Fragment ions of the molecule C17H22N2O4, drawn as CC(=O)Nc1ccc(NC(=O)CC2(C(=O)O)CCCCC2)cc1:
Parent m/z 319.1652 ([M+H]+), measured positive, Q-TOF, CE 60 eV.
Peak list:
LARGE, above 30% of base peak: 107.062
MEDIUM, 5-30%: 77.038, 80.050, 93.069, 109.077
SMALL, below 5%: 79.054, 91.043, 92.049, 121.075, 151.085
Ion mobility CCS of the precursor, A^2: 189.0
